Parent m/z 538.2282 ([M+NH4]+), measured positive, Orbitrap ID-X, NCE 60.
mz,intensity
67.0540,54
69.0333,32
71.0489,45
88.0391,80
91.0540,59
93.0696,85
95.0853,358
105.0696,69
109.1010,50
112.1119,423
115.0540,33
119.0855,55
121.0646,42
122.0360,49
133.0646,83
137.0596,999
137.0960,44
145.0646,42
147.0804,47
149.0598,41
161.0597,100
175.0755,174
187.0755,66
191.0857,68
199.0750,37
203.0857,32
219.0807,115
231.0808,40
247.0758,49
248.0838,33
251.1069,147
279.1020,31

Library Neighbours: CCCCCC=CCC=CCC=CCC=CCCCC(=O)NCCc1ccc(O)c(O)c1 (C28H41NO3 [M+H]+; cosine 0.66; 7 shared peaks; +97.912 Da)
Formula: C26H32O11
Fragments: 251.1069 C17H15O2+; 175.0755 C11H11O2+; 137.0596 C8H9O2+
Diagnostic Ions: 91.0540 = benzyl/tropylium
Np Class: Shikimates and Phenylpropanoids; Lignans; Neolignans
Name: Dehydrodiconiferyl alcohol 4-O-beta-D-glucopyranoside
Smiles: COc1cc(C2Oc3c(OC)cc(C=CCO)cc3C2CO)ccc1OC1OC(CO)C(O)C(O)C1O
Reported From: Pedicularis torta, Pedicularis longiflora
